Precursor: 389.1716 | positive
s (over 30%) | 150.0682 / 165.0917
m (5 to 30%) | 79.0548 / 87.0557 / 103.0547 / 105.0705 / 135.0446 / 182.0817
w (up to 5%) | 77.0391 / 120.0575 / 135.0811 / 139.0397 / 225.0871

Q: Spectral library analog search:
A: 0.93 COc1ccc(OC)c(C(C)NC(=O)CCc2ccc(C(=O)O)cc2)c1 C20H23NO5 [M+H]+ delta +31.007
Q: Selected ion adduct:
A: [M+H]+
Q: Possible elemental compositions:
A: C16H20F4N6O (+2.2 ppm), C20H24N2O6 (+2.3 ppm), C15H30F2N2O3S2 (-5.8 ppm); 108 CHNOPSFCl formulas within 10 ppm
Q: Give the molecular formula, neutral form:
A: C20H24N2O6
Q: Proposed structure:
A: COc1ccc(OC)c(C(C)NC(=O)NCCOc2ccc3c(c2)OCO3)c1
Q: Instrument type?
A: Bruker timsTOF Pro 2
Q: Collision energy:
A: 20/40/60 eV combined
Q: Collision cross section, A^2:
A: 186.9
